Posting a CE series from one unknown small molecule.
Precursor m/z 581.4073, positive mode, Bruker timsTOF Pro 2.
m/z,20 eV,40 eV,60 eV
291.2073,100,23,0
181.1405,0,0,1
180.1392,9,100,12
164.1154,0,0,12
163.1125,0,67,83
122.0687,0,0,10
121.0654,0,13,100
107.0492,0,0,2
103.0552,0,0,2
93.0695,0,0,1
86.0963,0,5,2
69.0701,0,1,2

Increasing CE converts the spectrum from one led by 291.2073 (C17H27N2O2+) to one led by 121.0654 (C8H9O+).
Precursor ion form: [2M+H]+
Main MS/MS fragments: 291.2073 C17H27N2O2+; 180.1392 C11H18NO+; 163.1125 C11H15O+; 121.0654 C8H9O+
Chemical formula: C17H26N2O2
Any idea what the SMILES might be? CCCOc1cccc(CCNC(=O)NC2CC(C)C2)c1
